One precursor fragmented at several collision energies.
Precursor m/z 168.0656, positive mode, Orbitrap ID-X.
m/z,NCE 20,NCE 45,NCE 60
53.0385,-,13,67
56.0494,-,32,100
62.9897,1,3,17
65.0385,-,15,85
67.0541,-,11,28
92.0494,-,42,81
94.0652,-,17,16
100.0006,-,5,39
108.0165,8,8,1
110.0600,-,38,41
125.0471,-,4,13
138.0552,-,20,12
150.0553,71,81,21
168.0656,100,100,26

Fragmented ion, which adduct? [M+H]+
Proposed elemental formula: C8H9NO3
SMILES: Cc1ccc(C(=O)O)c(=O)n1C
